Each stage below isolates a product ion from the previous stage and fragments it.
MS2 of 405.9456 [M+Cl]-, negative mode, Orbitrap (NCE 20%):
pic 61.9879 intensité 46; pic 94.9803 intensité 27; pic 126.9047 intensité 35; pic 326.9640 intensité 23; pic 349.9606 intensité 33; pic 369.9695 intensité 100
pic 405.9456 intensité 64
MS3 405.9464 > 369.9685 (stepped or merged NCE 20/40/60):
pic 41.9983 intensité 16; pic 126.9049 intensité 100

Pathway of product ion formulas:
C9H11ClFIN3O4- -(ClH)-> C9H10FIN3O4-
- From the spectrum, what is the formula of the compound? C9H11FIN3O4
- Chemical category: Pyrimidine nucleosides / Pyrimidine 2-deoxyribonucleosides
- Predicted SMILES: Nc1nc(=O)n(C2OC(CO)C(O)C2F)cc1I
- Exam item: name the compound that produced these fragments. Fiacitabine
